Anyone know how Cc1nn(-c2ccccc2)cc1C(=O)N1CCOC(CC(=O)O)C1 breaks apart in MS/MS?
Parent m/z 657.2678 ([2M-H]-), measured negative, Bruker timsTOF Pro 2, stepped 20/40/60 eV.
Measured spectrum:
strong (>30%): 201.0671 328.1303 [C17H18N3O4-]
medium (5-30%): 157.0770 [C10H9N2-]
weak (<5%): 213.1028 [C13H13N2O-]
CCS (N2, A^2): 242.7
